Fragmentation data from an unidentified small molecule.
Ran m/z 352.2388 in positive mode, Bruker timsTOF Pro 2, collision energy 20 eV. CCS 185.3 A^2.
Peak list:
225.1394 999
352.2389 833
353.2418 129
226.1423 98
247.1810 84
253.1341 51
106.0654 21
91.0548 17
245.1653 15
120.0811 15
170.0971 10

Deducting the [M+H]+ adduct from the precursor gives 352.2388 - 1.0073 = 351.2315 Da.
Candidates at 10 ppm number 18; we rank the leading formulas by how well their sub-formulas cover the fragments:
C22H29N3O +1.3 ppm, 84%
C12H27F2N9O +2.5 ppm, 80%
C14H33N5O3S +3.2 ppm, 73%
Fragment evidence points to C22H29N3O; deviation +1.3 ppm, 10 rings plus double bonds.
Fragment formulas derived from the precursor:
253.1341 C16H17N2O+, loss of C6H13N
247.1810 C15H23N2O+, loss of C7H7N
225.1394 C15H17N2+, loss of C7H13NO
Product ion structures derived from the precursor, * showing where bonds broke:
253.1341 *C(=O)CN(Cc1ccccc1)C(C)c1ccccn1
247.1810 *N(CC(=O)N1CCCCCC1)Cc1ccccc1
225.1394 *CN(Cc1ccccc1)C(C)c1ccccn1
Answer: C22H29N3O, CC(c1ccccn1)N(CC(=O)N1CCCCCC1)Cc1ccccc1
A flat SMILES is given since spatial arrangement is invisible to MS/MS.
